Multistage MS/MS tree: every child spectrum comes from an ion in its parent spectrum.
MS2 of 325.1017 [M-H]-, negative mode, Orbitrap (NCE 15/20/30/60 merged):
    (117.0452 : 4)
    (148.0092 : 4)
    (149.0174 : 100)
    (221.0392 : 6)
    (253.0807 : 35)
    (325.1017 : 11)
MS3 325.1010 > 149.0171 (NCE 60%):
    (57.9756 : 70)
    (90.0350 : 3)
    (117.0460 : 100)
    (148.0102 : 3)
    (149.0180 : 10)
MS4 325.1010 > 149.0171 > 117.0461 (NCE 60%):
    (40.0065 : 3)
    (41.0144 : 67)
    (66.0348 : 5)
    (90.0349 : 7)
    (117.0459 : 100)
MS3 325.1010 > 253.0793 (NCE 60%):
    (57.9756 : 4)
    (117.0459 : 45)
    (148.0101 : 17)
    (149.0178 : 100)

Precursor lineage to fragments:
C18H17N2O2S- -(C11H12O2)-> C7H5N2S- -(S)-> C7H5N2-
C18H17N2O2S- -(C3H4O2)-> C15H13N2S-
State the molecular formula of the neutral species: C18H18N2O2S
Putative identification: 3-(2-[(2-Phenylethyl)thio]-1H-benzimidazol-1-yl)propanoic acid
Resolved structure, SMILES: O=C(O)CCn1c(SCCc2ccccc2)nc2ccccc21
